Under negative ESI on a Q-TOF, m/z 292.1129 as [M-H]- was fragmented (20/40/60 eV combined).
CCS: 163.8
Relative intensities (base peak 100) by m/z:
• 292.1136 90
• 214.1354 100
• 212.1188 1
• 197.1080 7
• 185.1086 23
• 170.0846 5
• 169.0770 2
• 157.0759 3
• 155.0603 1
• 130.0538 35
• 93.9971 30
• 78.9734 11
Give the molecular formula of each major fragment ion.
214.1354 C13H16N3-, 130.0538 C8H6N2-, 93.9971 CH4NO2S-
Interpret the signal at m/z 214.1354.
C13H16N3-
Anyone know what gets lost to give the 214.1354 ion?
CH2O2S
Which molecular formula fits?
C14H19N3O2S
What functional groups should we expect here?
sulfonamide; benzene ring; piperidine; imidazole
Candidate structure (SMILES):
CS(=O)(=O)N1CCC(Cc2nc3ccccc3[nH]2)CC1
